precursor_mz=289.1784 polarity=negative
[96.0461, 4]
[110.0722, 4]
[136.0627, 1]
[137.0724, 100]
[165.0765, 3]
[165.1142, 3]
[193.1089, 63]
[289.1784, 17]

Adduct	[M-H]-
Candidate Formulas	C14H22N6O (+0.6 ppm), C14H30N2S2 (+2.2 ppm), C19H24F2 (+3.7 ppm), C16H28F2S (-7.9 ppm); 13 CHNOPSFCl formulas within 10 ppm
Formula	C14H22N6O
Fragments	193.1089 C9H13N4O-; 137.0724 C7H9N2O-; 96.0461 C5H6NO-
Groups	tertiary amine, morpholine, pyrazole
Smiles	CCc1nc(CN2CCOCC2c2c(C)n[nH]c2C)n[nH]1
Name	3-(3,5-dimethyl-1H-pyrazol-4-yl)-4-[(5-ethyl-1H-1,2,4-triazol-3-yl)methyl]morpholine
Instrument	Bruker timsTOF Pro 2
Collision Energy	20 eV
Ccs	172.2
